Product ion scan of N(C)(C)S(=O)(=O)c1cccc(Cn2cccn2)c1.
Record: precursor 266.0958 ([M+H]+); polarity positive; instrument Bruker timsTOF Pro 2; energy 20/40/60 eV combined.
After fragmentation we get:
91.0549[100] <C7H7+>
198.0587[61] <C9H12NO2S+>
155.0165[50] <C7H7O2S+>
266.0963[15] <C12H16N3O2S+>
65.0393[6]
150.0917[4]
CCS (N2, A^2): 163.8
